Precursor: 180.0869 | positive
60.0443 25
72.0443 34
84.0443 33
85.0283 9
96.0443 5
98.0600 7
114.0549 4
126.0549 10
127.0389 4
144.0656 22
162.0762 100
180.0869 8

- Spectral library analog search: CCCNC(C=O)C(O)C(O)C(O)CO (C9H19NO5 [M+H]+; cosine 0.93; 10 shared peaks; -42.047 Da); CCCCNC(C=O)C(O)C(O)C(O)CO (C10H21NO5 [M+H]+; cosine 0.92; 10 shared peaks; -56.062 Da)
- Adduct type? [M+H]+
- Mass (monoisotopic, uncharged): 179.0794
- Formulas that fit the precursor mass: C6H13NO5 (+1.4 ppm), C7H17NS2 (-3.5 ppm)
- Best-fit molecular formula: C6H13NO5
- Predicted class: Carbohydrates and carbohydrate conjugates
- Identify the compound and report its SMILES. NC(C=O)C(O)C(O)C(O)CO
- Natural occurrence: Escherichia coli
- Which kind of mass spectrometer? Orbitrap ID-X
- Collision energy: NCE 15%
